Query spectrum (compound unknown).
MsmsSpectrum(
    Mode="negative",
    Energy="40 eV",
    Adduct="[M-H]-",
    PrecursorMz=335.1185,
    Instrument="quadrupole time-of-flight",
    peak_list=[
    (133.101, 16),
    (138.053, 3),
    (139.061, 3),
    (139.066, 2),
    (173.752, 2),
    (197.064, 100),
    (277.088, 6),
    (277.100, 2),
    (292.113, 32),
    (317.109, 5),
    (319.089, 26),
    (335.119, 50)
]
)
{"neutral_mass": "336.1256", "fragments": "319.089 C14H15N4O3S-, 317.109 C15H17N4O2S-, 292.113 C14H18N3O2S-, 197.064 C10H13O2S-", "formula": "C15H20N4O3S", "rdbe": "8", "groups": "amide, aniline nitrogen, sulfonamide, benzene ring, pyrazole", "smiles": "Cn1cc(NS(=O)(=O)c2ccc(C(C)(C)C)cc2)c(C(N)=O)n1", "name": "4-(4-tert-butylbenzenesulfonamido)-1-methyl-1H-pyrazole-3-carboxamide"}
